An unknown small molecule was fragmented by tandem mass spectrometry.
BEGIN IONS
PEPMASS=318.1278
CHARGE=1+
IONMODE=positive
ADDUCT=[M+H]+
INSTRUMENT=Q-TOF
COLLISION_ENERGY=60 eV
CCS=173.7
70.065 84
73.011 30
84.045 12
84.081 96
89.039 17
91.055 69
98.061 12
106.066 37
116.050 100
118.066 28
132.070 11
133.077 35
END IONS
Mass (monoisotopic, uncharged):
317.1198
Annotated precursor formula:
C16H20N3O2S+
Peak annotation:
133.077 C8H9N2+, 98.061 C5H8NO+, 91.055 C7H7+, 89.039 C7H5+, 84.081 C5H10N+, 84.045 C4H6NO+, 73.011 C3H5S+, 70.065 C4H8N+
Which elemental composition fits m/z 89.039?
C7H5+
The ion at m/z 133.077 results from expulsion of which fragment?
C8H11NO2S
Best-fit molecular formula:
C16H19N3O2S
Unsaturation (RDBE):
9
Detected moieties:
amide, thioether, benzene ring
Which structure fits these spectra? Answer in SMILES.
C=CCNC(=O)C(C)SCc1nc(-c2ccccc2C)no1
